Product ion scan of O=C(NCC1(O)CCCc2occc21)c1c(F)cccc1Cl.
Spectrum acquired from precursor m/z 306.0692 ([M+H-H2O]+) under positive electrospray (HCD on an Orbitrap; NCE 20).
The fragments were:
mz,intensity,formula
156.9849,100,C7H3ClFO+
306.0689,94,C16H14ClFNO2+
133.0646,53,C9H9O+
174.0116,32,C7H6ClFNO+
278.0743,16,C15H14ClFNO+
105.0697,8,C8H9+
158.0598,7,C10H8NO+
288.0585,5,C16H12ClFNO+
